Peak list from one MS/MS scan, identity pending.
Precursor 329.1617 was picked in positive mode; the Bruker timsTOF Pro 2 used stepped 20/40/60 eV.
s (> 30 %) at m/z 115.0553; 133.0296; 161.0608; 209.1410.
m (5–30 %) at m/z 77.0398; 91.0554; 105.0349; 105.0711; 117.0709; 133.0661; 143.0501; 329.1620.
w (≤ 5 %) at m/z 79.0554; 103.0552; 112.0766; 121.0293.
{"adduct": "[M+H]+", "neutral_mass": "328.1535", "precursor_ion": "C17H21N4O3+", "fragments": "161.0608 C10H9O2+; 133.0661 C9H9O+; 133.0296 C8H5O2+; 117.0709 C9H9+; 115.0553 C9H7+; 105.0711 C8H9+; 91.0554 C7H7+; 77.0398 C6H5+", "diagnostic_ions": "105.0349 = benzoyl, 77.0398 = phenyl", "formula": "C17H20N4O3", "rdbe": "10", "groups": "amide, methoxy, benzene ring, pyrrolidine", "smiles": "c1cccc(OC2CC2)c1C(=O)N1CC(OC)C(c2c[nH]nn2)C1"}
